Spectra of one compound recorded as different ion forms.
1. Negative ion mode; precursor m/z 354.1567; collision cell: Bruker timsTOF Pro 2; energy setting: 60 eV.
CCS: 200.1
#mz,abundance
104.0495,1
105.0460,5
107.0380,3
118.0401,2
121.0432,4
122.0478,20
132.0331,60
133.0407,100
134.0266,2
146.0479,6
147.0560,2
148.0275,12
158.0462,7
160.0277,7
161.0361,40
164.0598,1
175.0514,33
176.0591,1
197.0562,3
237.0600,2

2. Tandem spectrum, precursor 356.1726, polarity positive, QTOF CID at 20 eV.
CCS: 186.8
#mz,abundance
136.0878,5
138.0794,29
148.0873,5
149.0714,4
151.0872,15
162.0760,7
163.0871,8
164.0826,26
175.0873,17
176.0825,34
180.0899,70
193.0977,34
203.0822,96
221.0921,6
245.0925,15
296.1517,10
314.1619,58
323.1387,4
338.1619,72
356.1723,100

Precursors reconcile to 355.1640 from 354.1567 as [M-H]-; 355.1653 from 356.1726 as [M+H]+.
Question: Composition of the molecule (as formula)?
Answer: C18H21N5O3
Question: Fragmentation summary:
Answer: from the [M-H]- precursor, 175.0514 C9H7N2O2-, 161.0361 C8H5N2O2-, 133.0407 C7H5N2O-, 105.0460 C6H5N2-
Question: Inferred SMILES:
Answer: N(Cc1cc(-c2cnn(C)c2C)no1)c1cc(OC)ccc1NC(C)=O
